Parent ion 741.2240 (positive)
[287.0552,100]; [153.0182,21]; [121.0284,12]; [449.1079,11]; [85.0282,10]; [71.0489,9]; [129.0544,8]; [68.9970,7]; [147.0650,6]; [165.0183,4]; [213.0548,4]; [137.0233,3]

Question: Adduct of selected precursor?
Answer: [M+H]+
Question: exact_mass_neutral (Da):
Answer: 740.2164
Question: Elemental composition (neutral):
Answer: C33H40O19
Question: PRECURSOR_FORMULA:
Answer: C33H41O19+
Question: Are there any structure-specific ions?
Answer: 153.0182 = flavonoid A-ring RDA ion (1,3A+)
Question: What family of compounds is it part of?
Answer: Phenylpropanoids and polyketides > Flavonoids > Flavonoid glycosides
Question: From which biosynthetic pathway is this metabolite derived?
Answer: Shikimates and Phenylpropanoids > Flavonoids
Question: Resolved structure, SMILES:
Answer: CC1OC(OCC2OC(Oc3c(-c4ccc(O)cc4)oc4cc(O)cc(O)c4c3=O)C(OC3OC(C)C(O)C(O)C3O)C(O)C2O)C(O)C(O)C1O
Question: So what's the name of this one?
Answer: Clitorin
Question: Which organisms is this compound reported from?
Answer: Lysimachia nummularia, Lysimachia fortunei, Lysimachia christinae, Ginkgo biloba and 10 more
Question: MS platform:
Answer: Orbitrap ID-X, MSn scans merged into one pseudo-MS2
Question: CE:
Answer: merged NCE 15/20/40/60
